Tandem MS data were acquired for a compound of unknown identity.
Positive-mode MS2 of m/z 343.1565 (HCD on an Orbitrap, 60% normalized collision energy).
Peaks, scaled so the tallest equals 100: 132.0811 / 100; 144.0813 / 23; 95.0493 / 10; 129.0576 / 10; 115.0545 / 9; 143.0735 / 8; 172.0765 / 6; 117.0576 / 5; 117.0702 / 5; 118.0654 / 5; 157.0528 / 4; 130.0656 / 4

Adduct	[M+H]+
Formula	C21H18N4O
Name	5-ethyl-N-(2-naphthyl)-1-phenyl-1H-1,2,3-triazole-4-carboxamide
Smiles	N(C(=O)c1nnn(-c2ccccc2)c1CC)c1ccc2ccccc2c1
